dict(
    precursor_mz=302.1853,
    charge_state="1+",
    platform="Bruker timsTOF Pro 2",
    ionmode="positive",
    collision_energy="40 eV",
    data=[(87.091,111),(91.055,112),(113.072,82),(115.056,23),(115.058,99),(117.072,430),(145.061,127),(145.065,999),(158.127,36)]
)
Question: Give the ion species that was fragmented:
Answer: [M+H]+
Question: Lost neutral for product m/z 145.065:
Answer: C7H15N3O
Question: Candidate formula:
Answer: C17H23N3O2
Question: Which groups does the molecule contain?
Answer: secondary amine, urea, benzene ring, pyrrolidine, furan
Question: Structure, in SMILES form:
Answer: CCNC(=O)N1CCC(NC(C)c2cc3ccccc3o2)C1
Question: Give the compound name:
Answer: 3-{[1-(1-benzofuran-2-yl)ethyl]amino}-N-ethylpyrrolidine-1-carboxamide
